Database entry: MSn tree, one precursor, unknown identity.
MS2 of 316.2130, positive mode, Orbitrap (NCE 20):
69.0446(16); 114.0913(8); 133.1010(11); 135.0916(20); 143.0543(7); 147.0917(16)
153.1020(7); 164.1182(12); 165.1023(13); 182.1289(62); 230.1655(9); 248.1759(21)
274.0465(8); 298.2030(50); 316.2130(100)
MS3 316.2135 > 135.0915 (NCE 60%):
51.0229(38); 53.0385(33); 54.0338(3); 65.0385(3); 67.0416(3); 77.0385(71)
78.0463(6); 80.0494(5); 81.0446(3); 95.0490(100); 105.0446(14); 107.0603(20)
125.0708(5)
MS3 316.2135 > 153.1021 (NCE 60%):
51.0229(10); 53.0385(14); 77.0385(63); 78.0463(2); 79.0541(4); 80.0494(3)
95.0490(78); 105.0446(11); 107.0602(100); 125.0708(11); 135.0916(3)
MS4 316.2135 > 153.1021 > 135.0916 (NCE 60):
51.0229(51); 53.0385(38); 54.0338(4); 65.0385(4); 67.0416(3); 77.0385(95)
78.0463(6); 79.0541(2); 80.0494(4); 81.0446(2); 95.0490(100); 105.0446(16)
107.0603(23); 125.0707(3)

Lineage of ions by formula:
C17H26N5O+ -(C9H15N3O)-> C8H11N2+
C17H26N5O+ -(C9H13N3)-> C8H13N2O+ -(H2O)-> C8H11N2+
Adduct: [M+H]+
Formula: C17H25N5O
Name: rac-(1R,2R)-2-{[(5-cyclobutyl-1H-pyrazol-3-yl)methyl]amino}-4-[(1H-pyrazol-1-yl)methyl]cyclopentan-1-ol
Smiles: OC1CC(Cn2cccn2)CC1NCc1cc(C2CCC2)[nH]n1
